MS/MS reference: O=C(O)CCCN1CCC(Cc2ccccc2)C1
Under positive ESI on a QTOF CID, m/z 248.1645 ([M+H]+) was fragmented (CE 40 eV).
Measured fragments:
1) m/z 68.0499 | int 5 | ion C4H6N+
2) m/z 69.0336 | int 9 | ion C4H5O+
3) m/z 70.0654 | int 33 | ion C4H8N+
4) m/z 86.0604 | int 13 | ion C4H8NO+
5) m/z 87.0443 | int 75 | ion C4H7O2+
6) m/z 91.0546 | int 100 | ion C7H7+
7) m/z 98.0605 | int 60 | ion C5H8NO+
8) m/z 103.0540 | int 5 | ion C8H7+
9) m/z 105.0701 | int 11 | ion C8H9+
10) m/z 108.0810 | int 5 | ion C7H10N+
11) m/z 115.0546 | int 10 | ion C9H7+
12) m/z 117.0706 | int 57 | ion C9H9+
13) m/z 130.0775 | int 11 | ion C10H10+
14) m/z 131.0853 | int 7 | ion C10H11+
15) m/z 143.0858 | int 9 | ion C11H11+
16) m/z 145.1016 | int 24 | ion C11H13+
17) m/z 160.1127 | int 6 | ion C11H14N+
18) m/z 162.1283 | int 24 | ion C11H16N+
19) m/z 230.1546 | int 7 | ion C15H20NO+
20) m/z 248.1648 | int 8 | ion C15H22NO2+
CCS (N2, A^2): 158.7
